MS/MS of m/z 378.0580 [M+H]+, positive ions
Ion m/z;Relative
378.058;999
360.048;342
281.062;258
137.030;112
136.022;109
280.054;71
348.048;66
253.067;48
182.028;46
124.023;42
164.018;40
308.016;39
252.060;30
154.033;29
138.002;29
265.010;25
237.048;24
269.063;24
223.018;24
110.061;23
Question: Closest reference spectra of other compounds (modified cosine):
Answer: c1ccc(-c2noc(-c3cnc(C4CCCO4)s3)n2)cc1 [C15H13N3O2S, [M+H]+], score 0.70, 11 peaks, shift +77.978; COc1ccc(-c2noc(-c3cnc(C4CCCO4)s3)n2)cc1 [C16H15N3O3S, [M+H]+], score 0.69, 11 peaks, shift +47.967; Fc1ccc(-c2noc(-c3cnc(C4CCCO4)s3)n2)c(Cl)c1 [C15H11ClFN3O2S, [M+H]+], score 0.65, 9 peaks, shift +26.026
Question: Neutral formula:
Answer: C16H15N3O4S2
Question: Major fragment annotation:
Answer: 360.048 C16H14N3O3S2+, 348.048 C15H14N3O3S2+, 308.016 C12H10N3O3S2+, 280.054 C15H10N3OS+, 252.060 C14H10N3S+, 137.030 C7H7NS+, 136.022 C7H6NS+, 124.023 C6H6NS+
Question: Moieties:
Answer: sulfone, benzene ring, thiazole
Question: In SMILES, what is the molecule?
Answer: CS(=O)(=O)c1ccc(-c2noc(-c3cnc(C4CCCO4)s3)n2)cc1
Question: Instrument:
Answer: Bruker timsTOF Pro 2
Question: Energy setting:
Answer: stepped 20/40/60 eV
Question: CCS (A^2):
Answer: 198.2
